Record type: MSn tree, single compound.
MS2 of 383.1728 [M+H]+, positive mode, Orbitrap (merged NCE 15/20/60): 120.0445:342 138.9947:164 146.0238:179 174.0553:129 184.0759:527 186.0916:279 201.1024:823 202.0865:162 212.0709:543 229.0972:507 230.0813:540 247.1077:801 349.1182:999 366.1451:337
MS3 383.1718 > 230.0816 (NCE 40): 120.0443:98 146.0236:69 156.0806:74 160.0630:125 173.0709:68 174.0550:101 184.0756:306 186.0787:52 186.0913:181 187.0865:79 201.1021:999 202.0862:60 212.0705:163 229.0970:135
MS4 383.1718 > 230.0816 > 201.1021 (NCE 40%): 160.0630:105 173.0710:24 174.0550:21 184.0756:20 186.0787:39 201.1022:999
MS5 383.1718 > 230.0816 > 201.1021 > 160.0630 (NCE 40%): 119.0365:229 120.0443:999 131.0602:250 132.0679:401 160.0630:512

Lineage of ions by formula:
C20H23N4O4+ -(C7H11N3O)-> C13H12NO3+
Q: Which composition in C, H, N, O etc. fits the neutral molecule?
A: C20H22N4O4
Q: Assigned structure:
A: NC(=O)c1ccccc1NC(=O)CCCCC(=O)Nc1ccccc1C(N)=O
